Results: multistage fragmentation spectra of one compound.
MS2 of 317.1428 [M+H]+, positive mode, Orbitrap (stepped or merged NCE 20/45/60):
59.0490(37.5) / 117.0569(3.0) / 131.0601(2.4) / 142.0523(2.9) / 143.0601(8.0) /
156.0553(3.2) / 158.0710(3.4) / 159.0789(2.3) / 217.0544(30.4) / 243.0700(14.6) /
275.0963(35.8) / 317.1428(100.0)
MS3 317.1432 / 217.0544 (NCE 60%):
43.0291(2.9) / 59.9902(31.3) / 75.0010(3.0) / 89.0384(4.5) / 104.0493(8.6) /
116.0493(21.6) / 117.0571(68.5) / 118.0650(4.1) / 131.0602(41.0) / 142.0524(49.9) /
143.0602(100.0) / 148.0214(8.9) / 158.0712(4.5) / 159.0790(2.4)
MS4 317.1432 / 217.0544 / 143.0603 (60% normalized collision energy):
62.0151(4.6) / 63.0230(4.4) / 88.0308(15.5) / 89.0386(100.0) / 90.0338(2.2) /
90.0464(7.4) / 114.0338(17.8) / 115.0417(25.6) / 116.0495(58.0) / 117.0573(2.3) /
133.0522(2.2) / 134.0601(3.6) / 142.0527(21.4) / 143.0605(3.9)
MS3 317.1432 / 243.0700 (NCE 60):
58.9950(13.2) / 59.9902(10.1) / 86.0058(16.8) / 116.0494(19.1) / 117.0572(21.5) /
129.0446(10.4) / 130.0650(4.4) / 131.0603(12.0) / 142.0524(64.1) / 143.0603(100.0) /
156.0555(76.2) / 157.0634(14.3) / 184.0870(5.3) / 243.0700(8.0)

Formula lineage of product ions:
C16H21N4OS+, minus C6H12O gives C10H9N4S+
C16H21N4OS+, minus C4H10O gives C12H11N4S+
1. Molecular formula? C16H20N4OS
2. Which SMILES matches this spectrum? COCCn1c(SC(C)C)nnc1-c1c[nH]c2ccccc12
